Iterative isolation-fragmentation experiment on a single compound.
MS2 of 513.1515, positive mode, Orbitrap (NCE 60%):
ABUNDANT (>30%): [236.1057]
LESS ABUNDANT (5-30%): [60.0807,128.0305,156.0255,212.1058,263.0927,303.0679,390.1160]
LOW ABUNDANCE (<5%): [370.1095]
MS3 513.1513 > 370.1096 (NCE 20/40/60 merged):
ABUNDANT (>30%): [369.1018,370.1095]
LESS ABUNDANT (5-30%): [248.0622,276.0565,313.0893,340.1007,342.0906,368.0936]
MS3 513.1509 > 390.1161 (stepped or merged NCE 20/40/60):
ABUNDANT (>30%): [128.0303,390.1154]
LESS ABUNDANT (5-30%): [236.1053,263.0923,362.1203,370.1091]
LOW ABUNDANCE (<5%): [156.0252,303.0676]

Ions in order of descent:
C24H23F2N6O3S+ -(C3H10FNO2S)-> C21H13FN5O+
C24H23F2N6O3S+ -(C3H9NO2S)-> C21H14F2N5O+
1. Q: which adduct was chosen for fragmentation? [M+H]+
2. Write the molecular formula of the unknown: C24H22F2N6O3S
3. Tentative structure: CN(CC)S(=O)(=O)Nc1ccc(F)c(C(=O)c2c[nH]c3ncc(-c4cnc(C5CC5)nc4)cc23)c1F
